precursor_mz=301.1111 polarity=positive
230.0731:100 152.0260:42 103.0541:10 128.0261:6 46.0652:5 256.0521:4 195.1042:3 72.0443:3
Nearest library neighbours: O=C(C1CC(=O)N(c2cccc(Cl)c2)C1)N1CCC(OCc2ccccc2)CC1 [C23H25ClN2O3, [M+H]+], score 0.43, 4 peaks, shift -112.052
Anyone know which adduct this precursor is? [M+H]+
Deduce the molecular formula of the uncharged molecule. C17H17ClN2O
Which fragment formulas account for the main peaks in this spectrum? 256.0521 C15H11ClNO+, 230.0731 C14H13ClN+, 195.1042 C14H13N+, 152.0260 C8H7ClN+, 128.0261 C6H7ClN+, 103.0541 C8H7+, 46.0652 C2H8N+
Compound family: Benzoxazines
Canonical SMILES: Clc1ccc2c(c1)C(C)(c1ccccc1)OC(=NCC)N2
Instrument: Orbitrap ID-X
Collision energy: NCE 30
